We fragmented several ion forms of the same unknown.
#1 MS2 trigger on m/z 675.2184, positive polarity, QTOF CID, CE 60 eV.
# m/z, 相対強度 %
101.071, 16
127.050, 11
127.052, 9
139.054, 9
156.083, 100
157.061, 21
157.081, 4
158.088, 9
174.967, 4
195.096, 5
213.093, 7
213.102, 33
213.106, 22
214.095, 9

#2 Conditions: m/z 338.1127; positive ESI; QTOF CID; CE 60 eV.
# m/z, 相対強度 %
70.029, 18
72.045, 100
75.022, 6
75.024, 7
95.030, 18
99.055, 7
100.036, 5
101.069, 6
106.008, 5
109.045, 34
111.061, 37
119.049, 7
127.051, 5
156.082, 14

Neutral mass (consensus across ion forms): 337.1056 from 675.2184 as [2M+H]+, 337.1054 from 338.1127 as [M+H]+
Determine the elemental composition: C13H15F4N3O3
What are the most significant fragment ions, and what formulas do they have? from the [M+H]+ precursor, 156.082 C8H11FNO+, 109.045 C7H6F+, 99.055 C4H7N2O+, 72.045 C3H6NO+, 70.029 C3H4NO+
Proposed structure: O=C(CNC(=O)NCCOc1ccc(F)cc1)NCC(F)(F)F
Name: 2-({[2-(4-fluorophenoxy)ethyl]carbamoyl}amino)-N-(2,2,2-trifluoroethyl)acetamide
